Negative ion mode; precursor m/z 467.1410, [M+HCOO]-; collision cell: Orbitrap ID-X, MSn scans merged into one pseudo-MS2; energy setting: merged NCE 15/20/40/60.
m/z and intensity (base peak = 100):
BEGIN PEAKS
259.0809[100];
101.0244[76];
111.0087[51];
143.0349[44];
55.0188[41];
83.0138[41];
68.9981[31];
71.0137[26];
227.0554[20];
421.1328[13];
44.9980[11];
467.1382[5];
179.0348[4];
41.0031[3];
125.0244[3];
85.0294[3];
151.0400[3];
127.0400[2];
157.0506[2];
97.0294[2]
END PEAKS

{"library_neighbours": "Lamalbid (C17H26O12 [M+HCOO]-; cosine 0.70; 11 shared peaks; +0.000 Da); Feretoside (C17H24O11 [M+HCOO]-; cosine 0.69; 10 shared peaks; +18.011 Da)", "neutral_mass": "422.1424", "candidate_formulas": "C17H26O12 (+0.9 ppm), C13H29Cl2FN6O2S (-1.4 ppm), C12H20F6N8S (-1.9 ppm), C13H27N8O2PS2 (-1.9 ppm), C22H22F4N2S (-2.8 ppm); 104 CHNOPSFCl formulas within 5 ppm", "formula": "C17H26O12", "fragments": "227.0554 C10H11O6-, 143.0349 C6H7O4-, 111.0087 C5H3O3-, 101.0244 C4H5O3-, 83.0138 C4H3O2-, 71.0137 C3H3O2-, 68.9981 C3HO2-, 55.0188 C3H3O-", "class": "Terpene glycosides", "np_class": "Terpenoids; Monoterpenoids", "smiles": "COC(=O)C1=COC(OC2OC(CO)C(O)C(O)C2O)C2C(CO)C(O)C(O)C12"}
